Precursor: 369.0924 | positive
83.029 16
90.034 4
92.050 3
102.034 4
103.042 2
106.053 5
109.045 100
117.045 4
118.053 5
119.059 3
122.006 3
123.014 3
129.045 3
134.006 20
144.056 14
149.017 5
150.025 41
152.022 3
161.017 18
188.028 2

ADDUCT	[M+H]+
FORMULA	C17H13FN6OS
SMILES	O=C(CSc1nc2ccccc2c2nnnn12)NCc1ccccc1F
INSTRUMENT	Bruker timsTOF Pro 2
COLLISION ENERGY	60 eV
CCS	185.2
